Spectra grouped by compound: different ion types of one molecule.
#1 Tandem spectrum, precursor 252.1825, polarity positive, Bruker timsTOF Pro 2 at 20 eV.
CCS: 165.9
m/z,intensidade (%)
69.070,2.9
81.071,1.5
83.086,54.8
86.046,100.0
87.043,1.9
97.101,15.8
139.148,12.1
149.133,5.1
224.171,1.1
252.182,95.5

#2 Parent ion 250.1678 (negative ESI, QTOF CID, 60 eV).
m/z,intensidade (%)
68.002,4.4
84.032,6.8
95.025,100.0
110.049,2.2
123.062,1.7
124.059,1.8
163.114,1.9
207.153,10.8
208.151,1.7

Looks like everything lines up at 251.1752 from 252.1825 as [M+H]+; 251.1751 from 250.1678 as [M-H]- neutral.
FORMULA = C12H21N5O
FRAGMENTS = from the [M-H]- precursor, 84.032 CH2N5-
SMILES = CCC(CC1CCCCC1)C(=O)Nc1nnn[nH]1
NAME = 2-(cyclohexylmethyl)-N-(1H-1,2,3,4-tetrazol-5-yl)butanamide
